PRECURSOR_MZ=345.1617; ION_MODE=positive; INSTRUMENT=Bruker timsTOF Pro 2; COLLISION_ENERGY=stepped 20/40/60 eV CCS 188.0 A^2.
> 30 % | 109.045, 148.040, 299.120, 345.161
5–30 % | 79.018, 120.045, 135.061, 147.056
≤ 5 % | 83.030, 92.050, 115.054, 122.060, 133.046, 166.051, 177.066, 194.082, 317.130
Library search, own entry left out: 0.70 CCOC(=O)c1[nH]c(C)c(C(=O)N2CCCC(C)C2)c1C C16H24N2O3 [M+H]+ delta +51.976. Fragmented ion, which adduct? [M+H]+. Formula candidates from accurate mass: C19H21FN2O3 (+2.3 ppm), C16H28ClF3S (-2.4 ppm), C12H18F2N8O2 (+6.8 ppm), C19H24ClF3 (+7.4 ppm), C14H24N4O4S (+7.5 ppm); 62 CHNOPSFCl formulas within 10 ppm. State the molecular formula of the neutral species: C19H21FN2O3. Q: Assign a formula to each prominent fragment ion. 299.120 C17H16FN2O2+, 147.056 C8H7N2O+, 135.061 C9H8F+, 120.045 C7H6NO+, 109.045 C7H6F+, 92.050 C6H6N+. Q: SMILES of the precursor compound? CCOC(=O)c1[nH]c(C)c(C(=O)N2CC(c3cccc(F)c3)C2)c1C.
